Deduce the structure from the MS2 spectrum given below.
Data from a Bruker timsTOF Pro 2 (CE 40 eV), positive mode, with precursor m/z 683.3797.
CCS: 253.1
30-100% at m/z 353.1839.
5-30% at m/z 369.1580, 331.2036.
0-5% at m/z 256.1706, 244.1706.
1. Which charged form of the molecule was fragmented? [2M+Na]+
2. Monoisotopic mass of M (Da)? 330.1943
3. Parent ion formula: C38H52N4NaO6+
4. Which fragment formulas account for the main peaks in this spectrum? 353.1839 C19H26N2NaO3+
5. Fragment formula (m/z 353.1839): C19H26N2NaO3+
6. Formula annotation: C19H26N2O3
7. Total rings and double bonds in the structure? 8
8. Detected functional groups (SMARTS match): amide; methoxy; carbamate; benzene ring
9. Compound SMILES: COC(=O)NCc1ccc(NC(=O)C2C(C=C(C)C)C2(C)C)cc1
10. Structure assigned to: methyl N-({4-[2,2-dimethyl-3-(2-methylprop-1-en-1-yl)cyclopropaneamido]phenyl}methyl)carbamate
